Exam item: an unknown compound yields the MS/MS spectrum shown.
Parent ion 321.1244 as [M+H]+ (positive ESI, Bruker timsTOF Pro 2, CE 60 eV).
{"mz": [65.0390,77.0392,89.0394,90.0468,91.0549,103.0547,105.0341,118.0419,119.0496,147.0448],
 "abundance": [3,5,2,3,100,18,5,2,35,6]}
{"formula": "C19H16N2O3", "groups": "amide, benzene ring", "smiles": "c1ccccc1-c1cnc(CNC(=O)c2ccc3c(c2)COC3)o1"}
